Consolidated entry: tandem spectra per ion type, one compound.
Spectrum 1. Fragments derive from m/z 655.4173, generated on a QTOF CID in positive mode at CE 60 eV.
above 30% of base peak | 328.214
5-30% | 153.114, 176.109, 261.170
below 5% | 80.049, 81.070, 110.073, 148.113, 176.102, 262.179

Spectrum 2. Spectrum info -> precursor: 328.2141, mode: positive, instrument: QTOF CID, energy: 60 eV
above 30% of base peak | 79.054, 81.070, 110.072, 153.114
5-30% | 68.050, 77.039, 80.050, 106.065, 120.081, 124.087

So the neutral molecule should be 327.2050 from 655.4173 as [2M+H]+; 327.2068 from 328.2141 as [M+H]+.
Give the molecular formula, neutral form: C18H25N5O. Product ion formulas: from the [M+H]+ precursor, 153.114 C7H13N4+; 110.072 C5H8N3+; 81.070 C6H9+; 79.054 C6H7+; 68.050 C4H6N+. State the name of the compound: 1-(4-{3-ethyl-5H,6H,7H,8H-[1,2,4]triazolo[4,3-a]pyrazine-7-carbonyl}cyclohexyl)-1H-pyrrole. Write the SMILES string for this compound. CCc1nnc2n1CCN(C(=O)C1CCC(n3cccc3)CC1)C2.
